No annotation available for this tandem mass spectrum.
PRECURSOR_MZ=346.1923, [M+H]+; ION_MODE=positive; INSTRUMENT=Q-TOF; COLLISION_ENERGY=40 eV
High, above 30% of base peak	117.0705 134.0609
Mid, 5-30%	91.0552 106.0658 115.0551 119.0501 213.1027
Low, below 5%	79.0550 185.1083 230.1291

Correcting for [M+H]+, the parent compound comes out at 346.1923 - 1.0073 = 345.1850 Da.
Considering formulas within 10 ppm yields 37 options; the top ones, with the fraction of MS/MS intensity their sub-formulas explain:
C19H24FN3O2 -0.7 ppm, 100%
C14H25ClFN7 +1.8 ppm, 93%
C22H23N3O +2.6 ppm, 100%
C12H21F2N9O +3.8 ppm, 99%
C19H27N3OS -7.1 ppm, 100%
Tied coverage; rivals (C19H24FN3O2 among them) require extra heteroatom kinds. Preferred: C22H23N3O, +2.6 ppm, RDBE 13.
Assigned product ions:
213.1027 C13H13N2O+, loss of C9H11N
134.0609 C8H8NO+, loss of C14H16N2
119.0501 C8H7O+, loss of C14H17N3
117.0705 C9H9+, loss of C13H15N3O
115.0551 C9H7+, loss of C13H17N3O
106.0658 C7H8N+, loss of C15H16N2O
91.0552 C7H7+, loss of C15H17N3O; benzyl/tropylium
Answer: C22H23N3O, Cc1cc(C)n(Cc2cccc(C(=O)NC3CCc4ccccc43)c2)n1
